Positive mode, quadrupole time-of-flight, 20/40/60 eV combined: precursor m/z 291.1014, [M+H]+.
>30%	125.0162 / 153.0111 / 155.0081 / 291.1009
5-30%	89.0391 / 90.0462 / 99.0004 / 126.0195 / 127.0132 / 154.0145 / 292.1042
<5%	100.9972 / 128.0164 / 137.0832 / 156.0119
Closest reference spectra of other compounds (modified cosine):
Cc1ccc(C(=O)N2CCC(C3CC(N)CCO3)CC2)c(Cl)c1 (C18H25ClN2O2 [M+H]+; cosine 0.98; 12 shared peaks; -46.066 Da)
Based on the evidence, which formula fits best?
C14H15ClN4O
List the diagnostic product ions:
125.0162 = chlorobenzyl
Predicted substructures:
amide, benzene ring, pyrrolidine, aryl chloride
Give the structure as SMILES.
Cc1cc(Cl)cc(C(=O)N2CCC(c3nnc[nH]3)C2)c1
